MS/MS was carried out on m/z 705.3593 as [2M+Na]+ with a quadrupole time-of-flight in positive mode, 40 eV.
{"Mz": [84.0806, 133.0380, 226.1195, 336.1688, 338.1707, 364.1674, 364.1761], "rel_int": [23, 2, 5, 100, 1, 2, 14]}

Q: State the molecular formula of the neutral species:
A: C18H23N5O2
Q: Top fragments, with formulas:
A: 336.1688 C18H23N3NaO2+; 226.1195 C13H17NNaO+; 84.0806 C5H10N+
Q: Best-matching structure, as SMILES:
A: C1CCCN(C(=O)CCC2(CCC#C)N=N2)C1c1noc(C2CC2)n1
